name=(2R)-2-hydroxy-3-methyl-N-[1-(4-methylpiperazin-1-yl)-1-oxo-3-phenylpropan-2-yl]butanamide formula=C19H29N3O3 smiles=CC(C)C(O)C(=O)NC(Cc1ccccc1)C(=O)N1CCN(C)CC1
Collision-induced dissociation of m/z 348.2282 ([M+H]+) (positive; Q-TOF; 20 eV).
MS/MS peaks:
strong (>30%): 101.107 220.133 348.228
medium (5-30%): 120.081 248.129
weak (<5%): 248.176
